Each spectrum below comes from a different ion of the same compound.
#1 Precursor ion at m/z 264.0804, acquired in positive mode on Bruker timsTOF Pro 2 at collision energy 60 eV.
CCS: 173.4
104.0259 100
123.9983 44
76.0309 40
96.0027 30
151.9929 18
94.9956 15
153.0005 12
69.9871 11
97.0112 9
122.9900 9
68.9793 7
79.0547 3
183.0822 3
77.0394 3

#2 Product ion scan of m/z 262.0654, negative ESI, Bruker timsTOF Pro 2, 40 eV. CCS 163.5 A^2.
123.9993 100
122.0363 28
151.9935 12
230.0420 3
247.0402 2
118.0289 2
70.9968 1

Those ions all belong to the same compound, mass 263.0731 from 264.0804 as [M+H]+; 263.0727 from 262.0654 as [M-H]-.
formula	C12H13N3O2S
fragments	from the [M-H]- precursor, 122.0363 C5H4N3O-
smiles	Cc1n[nH]cc1NC(=O)c1ccc(S(C)=O)cc1
